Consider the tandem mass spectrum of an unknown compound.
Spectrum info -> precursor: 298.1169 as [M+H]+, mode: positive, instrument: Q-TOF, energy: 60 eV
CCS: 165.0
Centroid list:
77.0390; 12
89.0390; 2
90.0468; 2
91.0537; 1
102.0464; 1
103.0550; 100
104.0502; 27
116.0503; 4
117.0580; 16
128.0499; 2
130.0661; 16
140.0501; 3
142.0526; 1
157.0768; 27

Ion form [M+H]+; neutral M computed as 298.1169 - 1.0073 = 297.1096.
Mass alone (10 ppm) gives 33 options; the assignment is C14H14F3N3O, error +2.4 ppm, RDBE 8.
Top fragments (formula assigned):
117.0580 C5H8FNO+, loss of C9H7F2N2
116.0503 C5H7FNO+, loss of C9H8F2N2
104.0502 C4H7FNO+, loss of C10H8F2N2
77.0390 C6H5+, loss of C8H10F3N3O; phenyl
The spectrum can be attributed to 3,3,3-trifluoro-N-methyl-N-[(4-phenyl-1H-imidazol-2-yl)methyl]propanamide, C14H14F3N3O, c1(-c2ccccc2)c[nH]c(CN(C)C(=O)CC(F)(F)F)n1.
